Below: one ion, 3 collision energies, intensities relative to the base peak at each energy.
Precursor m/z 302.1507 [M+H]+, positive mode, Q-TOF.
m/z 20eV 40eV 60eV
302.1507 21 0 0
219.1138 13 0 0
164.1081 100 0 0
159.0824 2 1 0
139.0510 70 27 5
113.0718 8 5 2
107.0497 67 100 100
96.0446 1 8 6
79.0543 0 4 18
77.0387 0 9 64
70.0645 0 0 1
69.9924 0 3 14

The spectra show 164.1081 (C10H14NO+) as the strongest signal at low energy, with 107.0497 (C7H7O+) taking its place at high energy.
- What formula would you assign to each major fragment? 164.1081 C10H14NO+; 139.0510 C6H7N2O2+; 107.0497 C7H7O+; 79.0543 C6H7+; 77.0387 C6H5+
- Molecular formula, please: C16H19N3O3
- Give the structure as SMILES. Cc1nc(NC(=O)N(Cc2cccc(O)c2)C2CC2)oc1C
- Known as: 1-cyclopropyl-3-(4,5-dimethyl-1,3-oxazol-2-yl)-1-[(3-hydroxyphenyl)methyl]urea
